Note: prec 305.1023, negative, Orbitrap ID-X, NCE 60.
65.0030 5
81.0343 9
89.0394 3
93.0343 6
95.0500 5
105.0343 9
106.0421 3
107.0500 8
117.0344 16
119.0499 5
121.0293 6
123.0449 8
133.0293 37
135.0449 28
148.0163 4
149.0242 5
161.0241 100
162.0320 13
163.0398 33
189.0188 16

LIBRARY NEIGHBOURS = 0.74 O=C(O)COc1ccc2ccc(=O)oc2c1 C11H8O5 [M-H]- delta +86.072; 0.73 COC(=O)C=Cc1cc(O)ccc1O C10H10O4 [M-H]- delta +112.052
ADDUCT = [M-H]-
CANDIDATE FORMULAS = C16H18O6 (-2.5 ppm), C12H15ClN8 (-4.1 ppm), C9H18N6O4S (-4.7 ppm); 22 CHNOPSFCl formulas within 5 ppm
FORMULA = C16H18O6
SMILES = CC1CCCC2OC2C(=O)c2c(O)cc(O)cc2CC(=O)O1
NAME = 10,11-Epoxycurvularin
MAIN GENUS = Penicillium
